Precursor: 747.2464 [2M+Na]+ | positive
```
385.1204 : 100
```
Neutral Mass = 362.1300
Formula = C18H22N2O4S
Instrument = Bruker timsTOF Pro 2
Collision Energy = 40 eV
Ccs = 276.4
